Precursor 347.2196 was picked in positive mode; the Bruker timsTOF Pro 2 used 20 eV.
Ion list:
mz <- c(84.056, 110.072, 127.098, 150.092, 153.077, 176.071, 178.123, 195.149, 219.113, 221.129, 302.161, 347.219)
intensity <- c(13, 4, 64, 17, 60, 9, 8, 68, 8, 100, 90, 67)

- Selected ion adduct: [M+H]+
- MS2 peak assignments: 302.161 C15H20N5O2+, 221.129 C12H17N2O2+, 195.149 C11H19N2O+
- What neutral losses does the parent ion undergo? C2H7N (dimethylamine or ethylamine) to 302.161
- Which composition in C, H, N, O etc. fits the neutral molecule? C17H26N6O2
- Structure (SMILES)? COc1cccc(C(CNC(=O)NC(C)c2nncn2C)N(C)C)c1
- Name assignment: 1-[2-(dimethylamino)-2-(3-methoxyphenyl)ethyl]-3-[1-(4-methyl-4H-1,2,4-triazol-3-yl)ethyl]urea
